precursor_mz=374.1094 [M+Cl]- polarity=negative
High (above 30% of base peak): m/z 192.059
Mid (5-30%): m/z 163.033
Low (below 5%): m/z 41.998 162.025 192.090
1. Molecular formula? C19H21N3OS
2. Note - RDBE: 11
3. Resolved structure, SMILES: CCC(C(=O)NCCc1ncc(-c2cccs2)[nH]1)c1ccccc1
4. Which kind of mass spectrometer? Orbitrap ID-X
5. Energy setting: NCE 60%
